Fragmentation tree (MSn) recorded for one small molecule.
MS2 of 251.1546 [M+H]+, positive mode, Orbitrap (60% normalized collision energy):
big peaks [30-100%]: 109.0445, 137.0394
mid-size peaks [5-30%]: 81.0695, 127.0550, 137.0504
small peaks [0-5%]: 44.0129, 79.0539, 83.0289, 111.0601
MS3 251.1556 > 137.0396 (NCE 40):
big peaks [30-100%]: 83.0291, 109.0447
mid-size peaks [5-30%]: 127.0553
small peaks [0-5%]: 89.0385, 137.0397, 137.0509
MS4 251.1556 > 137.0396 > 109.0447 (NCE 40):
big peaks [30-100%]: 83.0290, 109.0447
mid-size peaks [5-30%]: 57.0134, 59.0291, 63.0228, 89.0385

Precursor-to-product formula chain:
C14H20FN2O+ -(C6H14N2)-> C8H6FO+ -(CO)-> C7H6F+
Question: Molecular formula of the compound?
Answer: C14H19FN2O
Question: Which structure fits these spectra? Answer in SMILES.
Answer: Cc1cc(F)cc(C(=O)NC2CCCC2CN)c1
